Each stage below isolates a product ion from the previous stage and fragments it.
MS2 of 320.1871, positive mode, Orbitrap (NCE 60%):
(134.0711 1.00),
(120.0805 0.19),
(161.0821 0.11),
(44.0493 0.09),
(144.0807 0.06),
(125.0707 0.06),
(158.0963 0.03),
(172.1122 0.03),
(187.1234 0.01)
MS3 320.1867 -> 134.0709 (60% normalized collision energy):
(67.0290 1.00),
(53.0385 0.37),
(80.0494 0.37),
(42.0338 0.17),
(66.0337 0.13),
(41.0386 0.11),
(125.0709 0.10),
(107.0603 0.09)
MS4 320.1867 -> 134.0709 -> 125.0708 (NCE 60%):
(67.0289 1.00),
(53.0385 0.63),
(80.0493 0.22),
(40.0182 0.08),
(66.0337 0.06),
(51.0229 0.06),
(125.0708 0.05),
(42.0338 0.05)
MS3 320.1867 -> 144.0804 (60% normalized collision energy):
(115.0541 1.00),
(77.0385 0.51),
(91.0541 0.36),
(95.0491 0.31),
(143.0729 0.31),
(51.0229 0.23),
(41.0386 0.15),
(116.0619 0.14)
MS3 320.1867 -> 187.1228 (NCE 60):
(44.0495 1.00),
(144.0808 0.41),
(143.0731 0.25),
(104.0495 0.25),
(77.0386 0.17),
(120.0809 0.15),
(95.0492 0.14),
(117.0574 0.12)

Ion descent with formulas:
C19H22N5+ -(C12H14N2)-> C7H8N3+
C19H22N5+ -(C7H7N3)-> C12H15N2+
So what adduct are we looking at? [M+H]+
Anyone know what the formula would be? C19H21N5
Canonical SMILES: Cc1cc(N2CCN(c3nccc4ccccc34)CC2)nc(C)n1
